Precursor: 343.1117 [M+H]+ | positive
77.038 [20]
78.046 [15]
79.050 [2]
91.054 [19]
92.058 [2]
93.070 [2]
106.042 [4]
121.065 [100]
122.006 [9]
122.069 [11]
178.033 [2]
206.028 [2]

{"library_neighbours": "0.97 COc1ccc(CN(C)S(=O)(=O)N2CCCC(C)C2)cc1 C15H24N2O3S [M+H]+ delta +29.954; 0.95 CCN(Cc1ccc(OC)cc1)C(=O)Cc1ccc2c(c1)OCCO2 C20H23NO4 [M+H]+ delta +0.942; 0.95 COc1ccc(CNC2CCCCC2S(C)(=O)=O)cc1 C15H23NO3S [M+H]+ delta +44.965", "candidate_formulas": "C26H14O (-0.1 ppm), C18H18N2O3S (+1.8 ppm), C15H16F2N2O5 (+5.0 ppm), C10H17ClF2N6O3 (+7.5 ppm); 87 CHNOPSFCl formulas within 10 ppm", "formula": "C18H18N2O3S", "groups": "amide; lactam; methoxy; thioether; benzene ring", "smiles": "COc1ccc(CNC(=O)c2ccc3c(c2)NC(=O)C(C)S3)cc1", "instrument": "Bruker timsTOF Pro 2", "collision_energy": "60 eV", "ccs": "187.2"}
